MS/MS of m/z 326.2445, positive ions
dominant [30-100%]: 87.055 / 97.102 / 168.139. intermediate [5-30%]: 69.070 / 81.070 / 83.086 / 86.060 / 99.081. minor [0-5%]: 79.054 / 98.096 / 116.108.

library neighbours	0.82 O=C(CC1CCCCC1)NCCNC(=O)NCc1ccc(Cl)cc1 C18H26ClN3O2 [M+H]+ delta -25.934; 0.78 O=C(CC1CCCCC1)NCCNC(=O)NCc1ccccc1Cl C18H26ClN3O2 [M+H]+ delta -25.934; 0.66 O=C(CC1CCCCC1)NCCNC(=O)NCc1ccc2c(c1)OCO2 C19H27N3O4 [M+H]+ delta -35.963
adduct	[M+H]+
formula	C17H31N3O3
rdbe	4
smiles	CC(NC(=O)NCCNC(=O)CC1CCCCC1)C1CCCO1
name	2-cyclohexyl-N-[2-({[1-(oxolan-2-yl)ethyl]carbamoyl}amino)ethyl]acetamide
instrument	Bruker timsTOF Pro 2
collision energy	60 eV
ccs	185.4
